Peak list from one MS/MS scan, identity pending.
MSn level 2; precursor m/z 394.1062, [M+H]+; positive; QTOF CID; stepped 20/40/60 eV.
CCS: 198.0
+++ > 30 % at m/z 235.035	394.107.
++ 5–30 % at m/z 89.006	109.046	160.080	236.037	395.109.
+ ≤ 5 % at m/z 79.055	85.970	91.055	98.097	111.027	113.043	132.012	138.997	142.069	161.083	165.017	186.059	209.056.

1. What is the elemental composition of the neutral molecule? C18H20FN3O2S2
2. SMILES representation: O=C(Nc1ncc(Cc2ccc(F)cc2)s1)N1CCC2CCC(C1)S2=O
